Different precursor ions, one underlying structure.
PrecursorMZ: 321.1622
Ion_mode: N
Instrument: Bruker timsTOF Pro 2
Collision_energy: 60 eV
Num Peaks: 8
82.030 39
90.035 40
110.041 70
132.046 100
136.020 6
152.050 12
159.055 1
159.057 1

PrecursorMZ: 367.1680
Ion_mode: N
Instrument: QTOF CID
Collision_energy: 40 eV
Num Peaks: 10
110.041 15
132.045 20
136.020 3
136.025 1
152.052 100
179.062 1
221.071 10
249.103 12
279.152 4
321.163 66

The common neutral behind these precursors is 322.1695 from 321.1622 as [M-H]-; 322.1698 from 367.1680 as [M+HCOO]-.
formula: C17H23FN2O3
fragments: from the [M-H]- precursor, 136.020 C7H3FNO-; 132.046 C8H6NO-; 110.041 C6H5FN-; 90.035 C6H4N-
name: 5-acetamido-2-fluoro-N-(3-methoxy-2,2,3-trimethylcyclobutyl)benzamide
smiles: COC1(C)CC(NC(=O)c2cc(NC(C)=O)ccc2F)C1(C)C
